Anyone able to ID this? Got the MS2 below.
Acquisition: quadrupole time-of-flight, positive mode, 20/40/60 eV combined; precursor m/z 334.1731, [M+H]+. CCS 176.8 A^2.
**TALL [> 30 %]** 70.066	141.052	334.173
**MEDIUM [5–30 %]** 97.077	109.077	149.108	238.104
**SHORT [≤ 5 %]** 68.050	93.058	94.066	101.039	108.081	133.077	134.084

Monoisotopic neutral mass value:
333.1653
Formula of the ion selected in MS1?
C18H22F2N3O+
Major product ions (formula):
238.104 C13H14F2NO+, 141.052 C8H7F2+, 97.077 C5H9N2+, 70.066 C4H8N+
Determine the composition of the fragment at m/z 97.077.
C5H9N2+
Loss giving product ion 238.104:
C5H8N2
What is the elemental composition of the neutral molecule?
C18H21F2N3O
Functional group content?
amide, benzene ring, pyrrolidine, pyrazole, aryl fluoride
Putative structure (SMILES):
Cc1cc(F)c(CC(=O)N2CCCC2c2c(C)n[nH]c2C)cc1F
